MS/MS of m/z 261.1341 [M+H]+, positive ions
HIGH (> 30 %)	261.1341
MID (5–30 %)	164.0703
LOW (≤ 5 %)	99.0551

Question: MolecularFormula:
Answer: C13H16N4O2
Question: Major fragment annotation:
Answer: 164.0703 C9H10NO2+
Question: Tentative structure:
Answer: CC(C)c1cc(C(=O)Nc2ccnn2C)cc(=O)[nH]1
Question: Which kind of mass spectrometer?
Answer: Orbitrap ID-X
Question: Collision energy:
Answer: NCE 20%
